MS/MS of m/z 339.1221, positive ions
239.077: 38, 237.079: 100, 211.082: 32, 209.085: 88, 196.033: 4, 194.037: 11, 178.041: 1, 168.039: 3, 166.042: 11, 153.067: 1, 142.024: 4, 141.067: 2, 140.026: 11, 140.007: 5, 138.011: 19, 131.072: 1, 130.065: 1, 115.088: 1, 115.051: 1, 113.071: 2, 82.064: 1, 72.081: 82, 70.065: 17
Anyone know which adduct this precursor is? [M+H]+. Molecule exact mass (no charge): 338.1146. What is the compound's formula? C15H19ClN4O3. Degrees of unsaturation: 8. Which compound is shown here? 1-(2-{[1-(2-chlorophenyl)-2-oxopyrrolidin-3-yl](methyl)amino}acetyl)-3-methylurea. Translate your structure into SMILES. C1(=O)C(N(C)CC(=O)NC(=O)NC)CCN1c1ccccc1Cl. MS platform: Bruker timsTOF Pro 2. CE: 40 eV. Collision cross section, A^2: 175.2.
